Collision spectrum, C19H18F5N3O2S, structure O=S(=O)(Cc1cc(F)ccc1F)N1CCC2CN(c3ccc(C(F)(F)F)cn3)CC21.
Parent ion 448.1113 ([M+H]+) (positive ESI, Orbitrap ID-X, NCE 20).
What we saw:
127.035  12.9
256.105  5.9
384.149  4.0
448.111  100.0
